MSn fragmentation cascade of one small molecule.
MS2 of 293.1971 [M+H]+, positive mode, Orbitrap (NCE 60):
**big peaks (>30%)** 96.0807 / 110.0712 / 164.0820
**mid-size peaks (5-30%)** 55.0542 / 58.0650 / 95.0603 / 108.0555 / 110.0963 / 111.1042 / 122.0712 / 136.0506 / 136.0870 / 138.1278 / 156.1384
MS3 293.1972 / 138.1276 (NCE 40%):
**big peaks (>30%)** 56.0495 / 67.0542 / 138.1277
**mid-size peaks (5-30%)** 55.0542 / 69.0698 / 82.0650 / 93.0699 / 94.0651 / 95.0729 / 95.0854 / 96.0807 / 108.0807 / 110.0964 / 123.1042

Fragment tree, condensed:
C15H25N4O2+, minus C6H9N3O2 gives C9H16N+
Q: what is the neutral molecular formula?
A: C15H24N4O2
Q: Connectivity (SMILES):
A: Cn1cc(N2CCC(N3CCC(O)C(C)(C)C3)C2=O)cn1
